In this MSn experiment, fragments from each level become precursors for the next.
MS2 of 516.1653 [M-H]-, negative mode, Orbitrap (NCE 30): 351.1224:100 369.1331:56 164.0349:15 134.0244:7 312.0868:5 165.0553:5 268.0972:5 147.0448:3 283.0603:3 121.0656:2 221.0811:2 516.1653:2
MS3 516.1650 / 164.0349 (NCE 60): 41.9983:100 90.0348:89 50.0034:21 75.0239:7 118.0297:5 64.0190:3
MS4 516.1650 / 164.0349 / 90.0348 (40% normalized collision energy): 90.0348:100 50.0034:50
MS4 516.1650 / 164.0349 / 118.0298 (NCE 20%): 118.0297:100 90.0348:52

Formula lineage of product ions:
C29H26NO8-, minus C21H20O5 gives C8H6NO3-, minus C2H2O3 gives C6H4N-
C29H26NO8-, minus C21H20O5 gives C8H6NO3-, minus CH2O2 gives C7H4NO-
formula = C29H27NO8
smiles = c1(OC2CCCC2)ccc(C(=O)c2ccc(OCc3ccc4c(=O)[nH]oc4c3)c(CCC(=O)O)c2)c(O)c1
